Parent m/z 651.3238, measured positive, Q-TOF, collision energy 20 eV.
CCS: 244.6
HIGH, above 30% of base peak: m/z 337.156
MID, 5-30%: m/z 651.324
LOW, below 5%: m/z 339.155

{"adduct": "[2M+Na]+", "formula": "C15H26N2O3S"}
